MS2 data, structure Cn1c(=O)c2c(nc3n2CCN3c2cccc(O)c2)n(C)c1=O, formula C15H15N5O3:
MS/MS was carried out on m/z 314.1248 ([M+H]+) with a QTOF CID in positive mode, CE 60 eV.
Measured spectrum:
m/z & Abund & Annotation \\
93.0335 & 28 & C6H5O+ \\
94.0411 & 17 &  \\
107.0490 & 22 & C7H7O+ \\
116.0494 & 41 & C8H6N+ \\
120.0443 & 24 & C7H6NO+ \\
131.0474 & 12 &  \\
134.0476 & 51 &  \\
144.0451 & 100 &  \\
159.0428 & 33 &  \\
161.0713 & 67 &  \\
174.0695 & 19 &  \\
186.0542 & 25 &  \\
200.0837 & 14 &  \\
214.0487 & 55 &  \\
242.0809 & 22 &  \\
CCS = 173.4
